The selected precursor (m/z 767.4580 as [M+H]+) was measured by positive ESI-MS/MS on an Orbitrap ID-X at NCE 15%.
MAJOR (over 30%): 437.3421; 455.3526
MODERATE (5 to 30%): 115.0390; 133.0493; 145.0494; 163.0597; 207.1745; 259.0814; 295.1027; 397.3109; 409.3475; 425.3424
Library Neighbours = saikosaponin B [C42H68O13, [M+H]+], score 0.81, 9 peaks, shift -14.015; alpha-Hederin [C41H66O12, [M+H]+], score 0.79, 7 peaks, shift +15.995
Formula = C41H66O13
Np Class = Terpenoids; Triterpenoids
Name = Cauloside C
Smiles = CC1(C)CCC2(C(=O)O)CCC3(C)C(=CCC4C5(C)CCC(OC6OCC(O)C(O)C6OC6OC(CO)C(O)C(O)C6O)C(C)(CO)C5CCC43C)C2C1
Reported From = Hedera taurica, Caulophyllum thalictroides, Caulophyllum robustum and 9 more
